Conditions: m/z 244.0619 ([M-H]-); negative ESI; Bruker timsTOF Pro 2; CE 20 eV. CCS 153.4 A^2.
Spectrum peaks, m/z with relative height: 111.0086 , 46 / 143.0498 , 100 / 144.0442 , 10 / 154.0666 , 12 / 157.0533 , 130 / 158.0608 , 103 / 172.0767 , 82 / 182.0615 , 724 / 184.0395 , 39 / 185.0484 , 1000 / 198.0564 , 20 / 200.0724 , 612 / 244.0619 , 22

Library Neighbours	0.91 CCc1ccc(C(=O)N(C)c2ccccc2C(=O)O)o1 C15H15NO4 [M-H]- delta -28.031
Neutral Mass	245.0688
Formula	C13H11NO4
Fragments	200.0724 C12H10NO2-, 185.0484 C11H7NO2-, 182.0615 C12H8NO-, 158.0608 C10H8NO-, 157.0533 C10H7NO-
Smiles	CN(C(=O)c1ccco1)c1ccccc1C(=O)O
Name	2-(N-methylfuran-2-amido)benzoic acid
